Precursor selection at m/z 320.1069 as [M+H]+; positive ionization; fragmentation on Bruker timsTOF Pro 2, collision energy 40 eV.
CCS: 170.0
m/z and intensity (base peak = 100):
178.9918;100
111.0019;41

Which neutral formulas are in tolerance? C15H17N3O3S (+1.8 ppm), C17H15F2NO3 (-7.4 ppm), C12H21N3O3S2 (-8.8 ppm); 60 CHNOPSFCl formulas within 10 ppm. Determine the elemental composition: C15H17N3O3S. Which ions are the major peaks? 178.9918 C7H3N2O2S+. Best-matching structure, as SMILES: O=C(c1cnc2sccn2c1=O)N(CC1CCOC1)C1CC1.
